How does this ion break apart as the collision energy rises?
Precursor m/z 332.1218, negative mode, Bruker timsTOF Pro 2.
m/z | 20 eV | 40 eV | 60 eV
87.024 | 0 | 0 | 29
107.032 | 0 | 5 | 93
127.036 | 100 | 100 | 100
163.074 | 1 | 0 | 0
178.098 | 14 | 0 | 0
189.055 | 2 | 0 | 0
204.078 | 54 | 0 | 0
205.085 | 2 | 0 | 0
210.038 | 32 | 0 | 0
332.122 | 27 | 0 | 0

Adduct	[M-H]-
Fragments	210.038 C10H6F2NO2-, 204.078 C10H10N3O2-, 178.098 C9H12N3O-, 127.036 C7H5F2-, 87.024 C7H3-
Formula	C17H17F2N3O2
Smiles	CN(Cc1ccncc1)C(=O)CNC(=O)Cc1ccc(F)c(F)c1
Name	2-(3,4-difluorophenyl)-N-({methyl[(pyridin-4-yl)methyl]carbamoyl}methyl)acetamide
